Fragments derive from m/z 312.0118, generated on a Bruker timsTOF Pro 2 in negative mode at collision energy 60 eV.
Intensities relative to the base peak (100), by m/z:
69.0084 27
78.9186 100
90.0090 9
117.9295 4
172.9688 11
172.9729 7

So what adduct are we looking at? [M-H]-. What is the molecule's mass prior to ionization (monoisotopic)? 313.0174. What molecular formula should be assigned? C10H12BrN5O2. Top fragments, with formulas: 172.9729 C5H6BrN2-, 78.9186 Br-, 69.0084 C2HN2O-. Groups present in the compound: amide, pyrazole, aryl bromide. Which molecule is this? 4-bromo-3-ethyl-N-methyl-N-[(1,2,4-oxadiazol-3-yl)methyl]-1H-pyrazole-5-carboxamide. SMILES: CCc1n[nH]c(C(=O)N(C)Cc2ncon2)c1Br.
